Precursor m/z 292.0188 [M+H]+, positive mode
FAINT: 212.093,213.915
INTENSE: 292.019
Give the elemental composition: C11H10BrN5. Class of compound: Diazanaphthalenes / Benzodiazines. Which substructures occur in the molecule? aniline nitrogen; guanidine; benzene ring; aryl bromide. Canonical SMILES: Brc1c(NC2=NCCN2)ccc2nccnc12. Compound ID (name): brimonidine. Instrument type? Orbitrap ID-X. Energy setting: NCE 20.
